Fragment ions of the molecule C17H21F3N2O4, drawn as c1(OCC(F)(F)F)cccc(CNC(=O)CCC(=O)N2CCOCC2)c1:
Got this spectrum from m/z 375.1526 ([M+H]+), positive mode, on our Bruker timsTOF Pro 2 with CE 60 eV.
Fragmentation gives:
189.053 | 100 [C9H8F3O+] / 170.082 | 36 / 142.087 | 62 [C7H12NO2+] / 114.092 | 7 [C6H12NO+] / 114.056 | 45 [C5H8NO2+] / 107.049 | 9 [C7H7O+] / 106.042 | 6 / 91.055 | 24 [C7H7+] / 88.076 | 18 [C4H10NO+] / 86.060 | 4 [C4H8NO+] / 78.047 | 9 [C6H6+] / 70.029 | 17 [C3H4NO+]
